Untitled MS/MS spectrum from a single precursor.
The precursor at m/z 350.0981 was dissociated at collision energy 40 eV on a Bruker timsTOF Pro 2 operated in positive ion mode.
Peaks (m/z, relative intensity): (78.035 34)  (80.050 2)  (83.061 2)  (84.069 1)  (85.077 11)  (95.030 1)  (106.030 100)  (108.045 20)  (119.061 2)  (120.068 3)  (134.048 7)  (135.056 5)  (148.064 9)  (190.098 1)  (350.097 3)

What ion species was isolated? [M+H]+. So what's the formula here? C16H16FN3O3S. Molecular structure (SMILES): C1CN(C(=O)c2cccnc2)CCN1S(=O)(=O)c1ccc(F)cc1. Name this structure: 1-(4-fluorobenzenesulfonyl)-4-(pyridine-3-carbonyl)piperazine.
